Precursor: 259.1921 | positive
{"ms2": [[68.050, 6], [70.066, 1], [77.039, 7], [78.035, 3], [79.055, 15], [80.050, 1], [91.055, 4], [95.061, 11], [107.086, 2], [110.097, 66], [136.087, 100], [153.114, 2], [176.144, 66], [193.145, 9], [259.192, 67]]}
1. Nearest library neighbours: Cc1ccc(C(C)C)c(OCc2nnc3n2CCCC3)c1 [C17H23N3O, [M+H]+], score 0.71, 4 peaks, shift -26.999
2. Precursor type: [M+H]+
3. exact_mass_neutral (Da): 258.1844
4. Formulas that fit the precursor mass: C15H22N4 (+1.5 ppm), C12H23FN4O (-3.0 ppm), C14H27ClN2 (-5.6 ppm), C14H26O4 (+6.6 ppm)
5. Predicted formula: C15H22N4
6. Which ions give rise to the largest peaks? 193.145 C10H17N4+, 176.144 C12H18N+, 136.087 C7H10N3+, 110.097 C7H12N+, 95.061 C5H7N2+, 79.055 C6H7+, 77.039 C6H5+, 68.050 C4H6N+
7. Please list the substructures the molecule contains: secondary amine
8. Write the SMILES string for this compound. Cc1nnc2n1CCCC2NCC1CC2C=CC1C2
9. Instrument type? Bruker timsTOF Pro 2
10. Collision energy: stepped 20/40/60 eV
11. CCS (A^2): 166.0
